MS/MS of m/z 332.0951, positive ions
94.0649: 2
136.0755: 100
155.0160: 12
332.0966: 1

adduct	[M+H]+
neutral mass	331.0878
formula	C17H17NO4S
groups	amide; sulfone; ketone; benzene ring
smiles	CC(=O)Nc1ccc(C(=O)CS(=O)(=O)c2ccc(C)cc2)cc1
instrument	Orbitrap ID-X
collision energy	NCE 20
